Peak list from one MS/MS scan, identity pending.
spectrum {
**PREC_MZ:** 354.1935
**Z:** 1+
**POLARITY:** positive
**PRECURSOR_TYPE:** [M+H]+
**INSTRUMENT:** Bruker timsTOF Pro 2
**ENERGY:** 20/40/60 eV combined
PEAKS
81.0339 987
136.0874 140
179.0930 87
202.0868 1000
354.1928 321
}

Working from [M+H]+: M = 354.1935 - 1.0073 = 353.1862 Da.
Accurate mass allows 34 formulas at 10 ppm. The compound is C19H23N5O2 (+3.0 ppm, 11 rings plus double bonds).
MS2 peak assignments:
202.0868 C12H12NO2+, loss of C7H12N4
179.0930 C8H11N4O+, loss of C11H13NO
136.0874 C7H10N3+, loss of C12H14N2O2
81.0339 C5H5O+, loss of C14H19N5O
Structural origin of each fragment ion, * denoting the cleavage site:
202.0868 *C(=O)c1cc(C)n(Cc2ccco2)c1C
179.0930 *C(=O)NCCc1nnc2n1CCC2
136.0874 *CCc1nnc2n1CCC2
81.0339 *Cc1ccco1
The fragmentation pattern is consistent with Cc1cc(C(=O)NCCc2nnc3n2CCC3)c(C)n1Cc1ccco1, formula C19H23N5O2.
